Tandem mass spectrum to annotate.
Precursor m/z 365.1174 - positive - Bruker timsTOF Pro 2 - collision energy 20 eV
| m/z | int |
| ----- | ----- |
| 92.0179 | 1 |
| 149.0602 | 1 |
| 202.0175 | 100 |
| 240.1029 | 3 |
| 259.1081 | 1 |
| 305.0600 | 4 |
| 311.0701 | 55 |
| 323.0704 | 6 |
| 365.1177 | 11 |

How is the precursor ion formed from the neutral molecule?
[M+H]+
Monoisotopic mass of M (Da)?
364.1093
Write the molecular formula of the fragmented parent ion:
C17H21N2O5S+
Which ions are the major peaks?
323.0704 C14H15N2O5S+; 311.0701 C13H15N2O5S+; 202.0175 C7H8NO4S+
Formula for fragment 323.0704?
C14H15N2O5S+
Lost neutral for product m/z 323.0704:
C3H6
Suggest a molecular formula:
C17H20N2O5S
Degree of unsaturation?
9
Functional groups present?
amide; sulfonamide; benzene ring; furan
Structure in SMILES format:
CN(C)S(=O)(=O)c1cc(C(=O)Nc2ccccc2OCC2CC2)co1
